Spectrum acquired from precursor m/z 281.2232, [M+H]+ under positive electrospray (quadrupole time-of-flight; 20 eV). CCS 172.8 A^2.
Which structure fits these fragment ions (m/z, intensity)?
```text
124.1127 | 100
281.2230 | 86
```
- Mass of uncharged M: 280.2151
- Give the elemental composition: C16H28N2O2
- Which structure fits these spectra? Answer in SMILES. C1CCN(C(C(=O)NC2CCCC(CO)C2)C2CC2)C1
